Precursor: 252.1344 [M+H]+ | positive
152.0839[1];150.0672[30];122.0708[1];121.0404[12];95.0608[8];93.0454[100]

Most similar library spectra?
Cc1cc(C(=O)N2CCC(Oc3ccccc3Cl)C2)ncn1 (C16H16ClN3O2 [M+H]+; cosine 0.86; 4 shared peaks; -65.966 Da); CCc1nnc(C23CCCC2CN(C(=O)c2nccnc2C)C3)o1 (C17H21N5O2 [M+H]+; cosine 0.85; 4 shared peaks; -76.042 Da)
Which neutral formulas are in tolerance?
C12H17N3O3 (+0.5 ppm), C9H18FN3O4 (-4.0 ppm), C10H22NO4P (-6.1 ppm), C11H22ClNO3 (-6.8 ppm), C10H14FN7 (-9.4 ppm); 8 CHNOPSFCl formulas within 10 ppm
Elemental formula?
C12H17N3O3
Identify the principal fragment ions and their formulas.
150.0672 C7H8N3O+, 121.0404 C6H5N2O+, 95.0608 C5H7N2+, 93.0454 C5H5N2+
Substructure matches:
carboxylic acid; amide; pyrimidine
Common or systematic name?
2-[N-(butan-2-yl)-1-(2-methylpyrimidin-4-yl)formamido]acetic acid
Inferred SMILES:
CCC(C)N(CC(=O)O)C(=O)c1ccnc(C)n1
Instrument:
Bruker timsTOF Pro 2
Energy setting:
40 eV
CCS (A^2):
155.4
